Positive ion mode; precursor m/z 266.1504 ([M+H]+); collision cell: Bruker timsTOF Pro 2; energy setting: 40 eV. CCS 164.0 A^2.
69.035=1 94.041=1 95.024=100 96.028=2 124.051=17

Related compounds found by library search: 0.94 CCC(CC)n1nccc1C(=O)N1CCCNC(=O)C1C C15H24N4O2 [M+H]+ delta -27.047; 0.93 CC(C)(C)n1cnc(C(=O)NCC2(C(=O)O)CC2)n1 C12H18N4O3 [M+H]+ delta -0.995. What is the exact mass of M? 265.1426. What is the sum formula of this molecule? C13H19N3O3. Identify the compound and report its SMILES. CC(CNC(=O)c1ccnn1C1CCCC1)C(=O)O.
